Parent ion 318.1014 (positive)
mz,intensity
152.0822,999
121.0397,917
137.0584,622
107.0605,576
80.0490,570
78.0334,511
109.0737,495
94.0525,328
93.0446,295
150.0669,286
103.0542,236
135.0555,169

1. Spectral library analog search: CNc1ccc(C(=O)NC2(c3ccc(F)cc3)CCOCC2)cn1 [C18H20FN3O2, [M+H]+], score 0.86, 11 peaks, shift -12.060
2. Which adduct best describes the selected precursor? [M+H]+
3. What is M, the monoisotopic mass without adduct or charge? 317.0931
4. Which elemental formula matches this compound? C16H16ClN3O2
5. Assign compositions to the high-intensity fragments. 152.0822 C7H10N3O+; 150.0669 C7H8N3O+; 121.0397 C6H5N2O+; 107.0605 C6H7N2+; 94.0525 C5H6N2+; 93.0446 C5H5N2+; 80.0490 C5H6N+; 78.0334 C5H4N+
6. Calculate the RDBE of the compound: 10
7. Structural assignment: CNc1cc(C(=O)NC2CCOc3c(Cl)cccc32)ccn1
8. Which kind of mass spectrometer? Bruker timsTOF Pro 2
9. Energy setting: 60 eV
10. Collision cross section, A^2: 184.1
